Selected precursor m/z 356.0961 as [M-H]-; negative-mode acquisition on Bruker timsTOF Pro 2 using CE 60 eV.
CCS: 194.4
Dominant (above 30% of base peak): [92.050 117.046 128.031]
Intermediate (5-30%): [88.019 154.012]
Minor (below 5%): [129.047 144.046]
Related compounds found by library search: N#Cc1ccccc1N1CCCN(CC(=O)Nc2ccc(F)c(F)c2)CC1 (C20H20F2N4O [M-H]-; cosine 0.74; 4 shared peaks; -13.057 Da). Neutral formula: C17H13F2N5O2. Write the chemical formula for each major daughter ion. 128.031 C6H4F2N-, 92.050 C6H6N-, 88.019 C6H2N-. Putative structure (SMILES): c1cc(F)c(F)cc1NC(=O)CNC(=O)c1cnn(-c2ccccc2)n1.
